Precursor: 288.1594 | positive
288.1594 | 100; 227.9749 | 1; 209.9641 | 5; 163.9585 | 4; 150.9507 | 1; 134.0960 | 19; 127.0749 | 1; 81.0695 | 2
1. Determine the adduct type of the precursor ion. [M+H]+
2. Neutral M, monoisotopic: 287.1521
3. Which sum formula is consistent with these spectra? C17H21NO3
4. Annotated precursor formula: C17H22NO3+
5. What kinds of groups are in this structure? carboxylic acid, amide, benzene ring
6. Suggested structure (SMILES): O=C(O)C1CCC(C(=O)N2CCCc3ccccc32)CC1
7. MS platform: Orbitrap ID-X
8. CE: 20% (normalized)
